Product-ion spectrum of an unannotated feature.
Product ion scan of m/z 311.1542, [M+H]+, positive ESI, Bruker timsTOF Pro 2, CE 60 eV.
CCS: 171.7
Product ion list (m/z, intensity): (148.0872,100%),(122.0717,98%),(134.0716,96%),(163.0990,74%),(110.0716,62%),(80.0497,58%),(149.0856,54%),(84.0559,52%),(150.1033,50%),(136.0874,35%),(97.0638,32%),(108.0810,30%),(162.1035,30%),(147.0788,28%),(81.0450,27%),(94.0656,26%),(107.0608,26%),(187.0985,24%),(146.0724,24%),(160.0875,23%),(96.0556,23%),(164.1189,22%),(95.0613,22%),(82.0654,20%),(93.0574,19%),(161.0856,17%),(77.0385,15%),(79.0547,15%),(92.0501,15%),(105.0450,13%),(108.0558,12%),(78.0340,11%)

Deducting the [M+H]+ adduct from the precursor gives 311.1542 - 1.0073 = 310.1469 Da.
Accurate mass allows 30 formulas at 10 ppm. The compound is C14H22N4O2S (+1.9 ppm, 6 rings plus double bonds).
Reading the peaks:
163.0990 C8H11N4+, loss of C6H12O2S
148.0872 C8H10N3+, loss of C6H13NO2S
134.0716 C7H8N3+, loss of C7H15NO2S
122.0717 C6H8N3+, loss of C8H15NO2S
110.0716 C5H8N3+, loss of C9H15NO2S
84.0559 C3H6N3+, loss of C11H17NO2S
80.0497 C5H6N+, loss of C9H17N3O2S
Suggested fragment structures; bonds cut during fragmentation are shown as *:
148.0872 *C(c1nc(C)n[nH]1)C(*)C1CC1
110.0716 *CC(*)c1nc(C)n[nH]1
84.0559 *c1nc(C)n[nH]1
Thus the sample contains 5-[(3S,4S)-4-cyclopropyl-1-[(1-methylcyclopropyl)sulfonyl]pyrrolidin-3-yl]-3-methyl-1H-1,2,4-triazole (C14H22N4O2S), drawn as Cc1n[nH]c(C2CN(S(=O)(=O)C3(C)CC3)CC2C2CC2)n1.
